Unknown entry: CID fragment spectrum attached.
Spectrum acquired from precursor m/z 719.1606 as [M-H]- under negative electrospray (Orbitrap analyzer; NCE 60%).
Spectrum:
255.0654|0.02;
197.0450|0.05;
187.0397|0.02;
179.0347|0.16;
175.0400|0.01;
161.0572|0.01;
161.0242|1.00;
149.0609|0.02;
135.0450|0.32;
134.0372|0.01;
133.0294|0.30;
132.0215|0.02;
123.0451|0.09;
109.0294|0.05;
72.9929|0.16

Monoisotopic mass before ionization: 720.1690. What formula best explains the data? C36H32O16. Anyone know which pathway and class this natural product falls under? Shikimates and Phenylpropanoids; Lignans. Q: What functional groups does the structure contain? carboxylic acid, ester, phenol, benzene ring. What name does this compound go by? Sagerinic acid. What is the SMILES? C1(C(=O)OC(Cc2ccc(O)c(O)c2)C(=O)O)C(C(=O)OC(Cc2ccc(O)c(O)c2)C(=O)O)C(c2ccc(O)c(O)c2)C1c1ccc(O)c(O)c1.
